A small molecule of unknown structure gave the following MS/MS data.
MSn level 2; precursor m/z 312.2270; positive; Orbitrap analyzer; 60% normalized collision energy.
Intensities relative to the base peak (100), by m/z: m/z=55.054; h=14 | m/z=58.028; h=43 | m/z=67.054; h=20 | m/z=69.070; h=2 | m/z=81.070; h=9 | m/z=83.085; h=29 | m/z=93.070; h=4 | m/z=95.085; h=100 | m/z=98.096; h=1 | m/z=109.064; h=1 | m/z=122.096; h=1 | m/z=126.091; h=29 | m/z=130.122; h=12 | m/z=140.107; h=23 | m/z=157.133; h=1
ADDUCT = [M+H]+
FORMULA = C16H29N3O3
NAME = 4-({[2-(hydroxymethyl)cyclohexyl]carbamoyl}amino)-N-methylcyclohexane-1-carboxamide
SMILES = N(C(=O)NC1CCCCC1CO)C1CCC(C(=O)NC)CC1
